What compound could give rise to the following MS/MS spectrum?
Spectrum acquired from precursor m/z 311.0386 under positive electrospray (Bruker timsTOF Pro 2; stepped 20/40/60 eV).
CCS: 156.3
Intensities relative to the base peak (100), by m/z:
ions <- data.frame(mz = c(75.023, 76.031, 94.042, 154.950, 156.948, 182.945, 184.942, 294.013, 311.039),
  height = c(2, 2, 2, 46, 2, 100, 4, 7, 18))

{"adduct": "[M+H]+", "formula": "C13H15BrN2O2", "smiles": "CC1CN(C(=O)c2ccccc2Br)CC1C(N)=O"}
